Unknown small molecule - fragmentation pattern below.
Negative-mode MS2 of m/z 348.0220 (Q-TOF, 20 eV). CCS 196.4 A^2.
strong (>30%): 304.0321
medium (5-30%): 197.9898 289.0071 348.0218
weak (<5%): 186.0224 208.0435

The [M-H]- assignment implies a neutral mass of 348.0220 + 1.0073 = 349.0293 Da.
Of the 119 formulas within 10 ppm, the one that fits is C12H15NO7S2 (+0.8 ppm, RDBE 6).
Which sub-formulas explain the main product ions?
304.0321 C11H14NO5S2-, loss of carbon dioxide (CO2)
289.0071 C10H11NO5S2-, loss of C2H3O2
197.9898 C4H8NO4S2-, loss of C8H6O3
Everything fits COc1cc(C(=O)O)ccc1S(=O)(=O)NC1CCS(=O)(=O)C1, a C12H15NO7S2 molecule.
